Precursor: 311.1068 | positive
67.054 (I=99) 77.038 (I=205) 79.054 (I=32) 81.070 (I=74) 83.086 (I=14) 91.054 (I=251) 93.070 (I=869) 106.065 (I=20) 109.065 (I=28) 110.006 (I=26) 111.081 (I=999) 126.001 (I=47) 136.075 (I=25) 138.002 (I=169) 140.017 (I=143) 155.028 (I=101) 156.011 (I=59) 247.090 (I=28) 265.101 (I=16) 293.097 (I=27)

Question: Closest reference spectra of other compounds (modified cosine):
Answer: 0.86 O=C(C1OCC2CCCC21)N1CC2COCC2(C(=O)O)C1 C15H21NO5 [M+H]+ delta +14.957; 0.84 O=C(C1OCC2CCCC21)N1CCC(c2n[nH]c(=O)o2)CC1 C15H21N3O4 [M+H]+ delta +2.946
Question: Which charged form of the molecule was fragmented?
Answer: [M+H]+
Question: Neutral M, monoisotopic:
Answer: 310.0987
Question: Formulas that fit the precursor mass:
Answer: C14H18N2O4S (+2.6 ppm), C13H23ClO4S (-3.3 ppm), C10H17F2N4O3P (-3.6 ppm), C13H20ClFO5 (+3.9 ppm); 56 CHNOPSFCl formulas within 10 ppm
Question: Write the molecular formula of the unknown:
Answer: C14H18N2O4S
Question: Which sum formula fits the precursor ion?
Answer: C14H19N2O4S+
Question: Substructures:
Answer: carboxylic acid; amide; thiazole
Question: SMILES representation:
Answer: Cc1sc(CNC(=O)C2OCC3CCCC32)nc1C(=O)O
Question: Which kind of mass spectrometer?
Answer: Bruker timsTOF Pro 2
Question: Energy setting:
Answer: 40 eV
Question: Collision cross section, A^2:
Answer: 171.0
